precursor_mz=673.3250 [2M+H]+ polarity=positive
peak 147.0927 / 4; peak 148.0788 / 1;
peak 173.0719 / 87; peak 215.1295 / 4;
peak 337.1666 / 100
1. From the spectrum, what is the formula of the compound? C19H20N4O2
2. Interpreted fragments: 337.1666 C19H21N4O2+; 173.0719 C10H9N2O+; 147.0927 C9H11N2+
3. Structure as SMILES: Cc1nc2cc(C(=O)NCCNC(=O)c3ccccc3)ccc2n1C
4. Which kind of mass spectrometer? Bruker timsTOF Pro 2
5. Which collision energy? 40 eV
6. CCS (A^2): 242.8
